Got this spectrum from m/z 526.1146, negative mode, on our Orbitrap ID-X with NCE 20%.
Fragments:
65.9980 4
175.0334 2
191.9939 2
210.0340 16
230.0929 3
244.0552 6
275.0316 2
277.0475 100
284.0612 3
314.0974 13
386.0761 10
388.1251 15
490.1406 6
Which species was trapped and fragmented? [M+Cl]-. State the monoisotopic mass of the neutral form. 491.1450. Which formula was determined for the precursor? C25H25ClN5O2S2-. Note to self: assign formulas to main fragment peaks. 277.0475 C13H13N2OS2-, 244.0552 C12H10N3OS-, 210.0340 C8H8N3O2S-. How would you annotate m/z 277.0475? C13H13N2OS2-. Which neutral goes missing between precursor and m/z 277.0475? C12H12ClN3O. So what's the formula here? C25H25N5O2S2. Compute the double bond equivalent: 16. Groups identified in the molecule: amide; thioether; benzene ring; thiazole; pyrimidine. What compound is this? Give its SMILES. CCC(Sc1nc(=O)cc(N)n1CCc1ccccc1)C(=O)Nc1nc(-c2ccccc2)cs1.
